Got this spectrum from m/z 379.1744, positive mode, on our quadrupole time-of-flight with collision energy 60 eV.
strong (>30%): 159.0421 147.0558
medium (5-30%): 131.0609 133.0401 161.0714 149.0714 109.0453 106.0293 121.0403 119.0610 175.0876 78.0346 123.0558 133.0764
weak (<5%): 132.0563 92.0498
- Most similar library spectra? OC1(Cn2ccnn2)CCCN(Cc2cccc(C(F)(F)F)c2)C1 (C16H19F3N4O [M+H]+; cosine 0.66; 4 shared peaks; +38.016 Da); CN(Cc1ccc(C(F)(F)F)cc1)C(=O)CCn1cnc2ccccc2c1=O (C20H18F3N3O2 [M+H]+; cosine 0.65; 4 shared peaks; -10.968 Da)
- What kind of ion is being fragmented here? [M+H]+
- Exact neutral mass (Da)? 378.1667
- Formula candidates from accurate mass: C10H24F2N6O7 (-0.9 ppm), C13H29ClF2N4O2S (+0.9 ppm), C19H21F3N4O (+1.0 ppm), C15H28FN4O2PS (+4.4 ppm), C21H24F2O4 (+7.6 ppm); 86 CHNOPSFCl formulas within 10 ppm
- Elemental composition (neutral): C19H21F3N4O
- Fragment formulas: 161.0714 C9H9N2O+; 159.0421 C8H6F3+; 149.0714 C8H9N2O+; 147.0558 C8H7N2O+; 133.0401 C7H5N2O+; 131.0609 C8H7N2+; 109.0453 C7H6F+; 106.0293 C6H4NO+
- Enter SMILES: NC(=O)c1cccnc1N1CCCN(Cc2ccc(C(F)(F)F)cc2)CC1
